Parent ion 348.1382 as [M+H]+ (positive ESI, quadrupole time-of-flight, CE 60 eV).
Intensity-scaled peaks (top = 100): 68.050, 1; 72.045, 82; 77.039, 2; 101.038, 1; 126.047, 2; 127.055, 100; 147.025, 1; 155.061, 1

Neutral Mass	347.1304
Precursor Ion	C17H22N3O3S+
Fragments	127.055 C10H7+, 72.045 C3H6NO+
Formula	C17H21N3O3S
Rdbe	9
Smiles	CN(C)C(=O)N1CCN(S(=O)(=O)c2ccc3ccccc3c2)CC1
